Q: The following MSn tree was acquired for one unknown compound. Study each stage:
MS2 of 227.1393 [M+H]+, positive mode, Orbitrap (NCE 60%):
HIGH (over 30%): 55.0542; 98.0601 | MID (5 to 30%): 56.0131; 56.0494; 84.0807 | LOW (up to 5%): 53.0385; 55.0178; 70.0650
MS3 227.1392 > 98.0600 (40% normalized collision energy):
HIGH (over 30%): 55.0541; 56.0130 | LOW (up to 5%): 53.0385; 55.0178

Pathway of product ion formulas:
C11H19N2O3+ -(C6H11NO2)-> C5H8NO+
Identify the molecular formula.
C11H18N2O3
Candidate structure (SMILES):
O=C(O)C1CCCN(C(=O)N2CCCC2)C1
